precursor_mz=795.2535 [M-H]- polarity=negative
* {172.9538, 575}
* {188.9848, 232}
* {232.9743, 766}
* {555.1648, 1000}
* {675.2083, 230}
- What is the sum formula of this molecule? C40H44O17
- Which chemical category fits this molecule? Phenylpropanoids and polyketides > Stilbenes > Stilbene glycosides
- Report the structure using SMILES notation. OCC1OC(c2c(O)cc(C3C(c4ccc(O)cc4)OC(c4ccc(O)cc4)C3c3cc(O)c(C4OC(CO)C(O)C(O)C4O)c(O)c3)cc2O)C(O)C(O)C1O
- Any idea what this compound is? challenge-187
- Instrument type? Orbitrap ID-X
- CE: NCE 20%
